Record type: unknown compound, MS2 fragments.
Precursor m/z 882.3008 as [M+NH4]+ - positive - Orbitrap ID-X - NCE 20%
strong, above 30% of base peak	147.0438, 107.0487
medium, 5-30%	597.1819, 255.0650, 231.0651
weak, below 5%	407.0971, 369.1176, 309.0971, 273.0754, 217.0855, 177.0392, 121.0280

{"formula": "C40H48O21", "smiles": "O=C1CC(CC(C)C)(C(=O)OCc2ccc(OC3OC(CO)C(O)C(O)C3O)cc2)OC2OC(COC(=O)CC(C(=O)O)O1)C(O)C(O)C2OC(=O)C=Cc1ccc(O)cc1"}
